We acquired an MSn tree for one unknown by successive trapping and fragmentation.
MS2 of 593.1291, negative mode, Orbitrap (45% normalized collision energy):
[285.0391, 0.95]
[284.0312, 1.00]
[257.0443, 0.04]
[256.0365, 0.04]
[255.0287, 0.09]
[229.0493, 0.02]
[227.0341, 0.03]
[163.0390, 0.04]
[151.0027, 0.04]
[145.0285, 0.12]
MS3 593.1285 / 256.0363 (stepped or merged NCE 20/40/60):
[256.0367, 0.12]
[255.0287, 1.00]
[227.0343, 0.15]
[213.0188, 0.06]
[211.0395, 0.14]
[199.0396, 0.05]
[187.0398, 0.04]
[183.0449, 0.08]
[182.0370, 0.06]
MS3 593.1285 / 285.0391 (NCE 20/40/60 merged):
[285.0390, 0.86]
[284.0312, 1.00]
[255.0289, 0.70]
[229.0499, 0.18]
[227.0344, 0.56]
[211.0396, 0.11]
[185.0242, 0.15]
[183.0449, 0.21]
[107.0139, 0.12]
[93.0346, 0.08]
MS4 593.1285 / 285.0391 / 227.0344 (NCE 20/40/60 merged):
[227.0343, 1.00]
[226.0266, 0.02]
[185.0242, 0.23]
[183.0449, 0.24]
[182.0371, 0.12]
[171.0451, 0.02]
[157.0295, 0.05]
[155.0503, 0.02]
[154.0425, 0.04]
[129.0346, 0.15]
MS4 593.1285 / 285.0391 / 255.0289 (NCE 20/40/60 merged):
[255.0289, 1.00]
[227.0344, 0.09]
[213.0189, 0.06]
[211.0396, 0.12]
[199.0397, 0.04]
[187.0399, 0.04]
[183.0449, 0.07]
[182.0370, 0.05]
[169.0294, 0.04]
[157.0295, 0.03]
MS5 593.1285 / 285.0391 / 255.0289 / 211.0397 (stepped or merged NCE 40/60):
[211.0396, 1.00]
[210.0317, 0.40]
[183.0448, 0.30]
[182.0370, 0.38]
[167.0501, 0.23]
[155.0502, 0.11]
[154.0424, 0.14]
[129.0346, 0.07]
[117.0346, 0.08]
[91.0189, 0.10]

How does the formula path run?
C30H25O13-, minus C16H17O8 gives C14H8O5-
C30H25O13-, minus C15H16O7 gives C15H9O6-, minus C2H2O2 gives C13H7O4-
C30H25O13-, minus C15H16O7 gives C15H9O6-, minus CH2O gives C14H7O5-, minus CO2 gives C13H7O3-
Question: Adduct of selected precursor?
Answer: [M-H]-
Question: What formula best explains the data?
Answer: C30H26O13
Question: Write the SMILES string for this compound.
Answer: Oc1cc(O)cc2oc(-c3ccc(O)cc3)c(OC3OC(COC(=O)C=Cc4ccc(O)cc4)C(O)C(O)C3O)c(=O)c12
Question: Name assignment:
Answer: Tiliroside
